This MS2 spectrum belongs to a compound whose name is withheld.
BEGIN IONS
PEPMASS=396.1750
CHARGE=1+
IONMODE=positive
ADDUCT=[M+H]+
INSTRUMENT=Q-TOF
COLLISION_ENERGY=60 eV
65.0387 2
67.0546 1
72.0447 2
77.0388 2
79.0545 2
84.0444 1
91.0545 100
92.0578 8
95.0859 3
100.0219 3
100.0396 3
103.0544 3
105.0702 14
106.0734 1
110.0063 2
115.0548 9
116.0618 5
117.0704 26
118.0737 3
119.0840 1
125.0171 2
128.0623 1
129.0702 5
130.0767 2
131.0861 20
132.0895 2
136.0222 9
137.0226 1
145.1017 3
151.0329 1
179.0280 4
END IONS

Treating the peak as [M+H]+ leaves a neutral of 396.1750 - 1.0073 = 395.1677 Da.
Q: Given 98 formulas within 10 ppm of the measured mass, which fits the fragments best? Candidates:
C19H26FN3O3S -0.4 ppm, 92%
C22H25N3O2S +2.5 ppm, 92%
C12H23F2N9O2S +3.5 ppm, 92%
Coverage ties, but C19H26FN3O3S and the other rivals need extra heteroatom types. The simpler C22H25N3O2S is right (+2.5 ppm; RDBE 12).
The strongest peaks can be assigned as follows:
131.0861 C10H11+, loss of C12H15N3O2S
129.0702 C10H9+, loss of C12H17N3O2S
117.0704 C9H9+, loss of C13H17N3O2S
116.0618 C9H8+, loss of C13H18N3O2S
115.0548 C9H7+, loss of C13H19N3O2S
105.0702 C8H9+, loss of C14H17N3O2S
91.0545 C7H7+, loss of C15H19N3O2S; benzyl/tropylium
Suggested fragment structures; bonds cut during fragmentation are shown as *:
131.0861 *C(*)C(CC)c1ccccc1
129.0702 *C(*)C(CC)c1ccccc1
117.0704 *C(CC)c1ccccc1
105.0702 *CC(*)c1ccccc1
Pretty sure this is CCC(c1ccccc1)C1CCCN1C(=O)CCc1nc(-c2cccs2)no1 - formula checks out as C22H25N3O2S.
